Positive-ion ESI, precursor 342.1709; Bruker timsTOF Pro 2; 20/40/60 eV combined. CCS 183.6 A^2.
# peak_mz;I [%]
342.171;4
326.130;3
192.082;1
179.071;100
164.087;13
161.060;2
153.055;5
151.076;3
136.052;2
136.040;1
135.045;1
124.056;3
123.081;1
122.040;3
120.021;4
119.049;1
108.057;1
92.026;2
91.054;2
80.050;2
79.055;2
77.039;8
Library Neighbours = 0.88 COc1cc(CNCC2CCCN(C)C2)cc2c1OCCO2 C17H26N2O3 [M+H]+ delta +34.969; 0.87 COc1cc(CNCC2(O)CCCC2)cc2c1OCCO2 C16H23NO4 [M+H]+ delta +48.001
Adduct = [M+H]+
Formula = C20H23NO4
Fragments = 179.071 C10H11O3+, 153.055 C8H9O3+, 151.076 C9H11O2+, 120.021 C7H4O2+, 77.039 C6H5+
Diagnostic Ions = 91.054 = benzyl/tropylium, 77.039 = phenyl
Groups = alcohol; methoxy; tertiary amine; benzene ring
Smiles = COc1cc(CN2CCc3ccccc3C2CO)cc2c1OCCO2
